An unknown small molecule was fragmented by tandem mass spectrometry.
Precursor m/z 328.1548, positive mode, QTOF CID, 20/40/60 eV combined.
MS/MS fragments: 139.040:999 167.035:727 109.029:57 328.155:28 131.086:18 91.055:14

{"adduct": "[M+H]+", "formula": "C19H21NO4", "groups": "amide, benzene ring", "name": "N-[(2,3-dihydro-1H-inden-1-yl)methyl]-N-methyl-2-[(2-methyl-4-oxo-4H-pyran-3-yl)oxy]acetamide", "smiles": "Cc1occc(=O)c1OCC(=O)N(C)CC1CCc2ccccc21"}
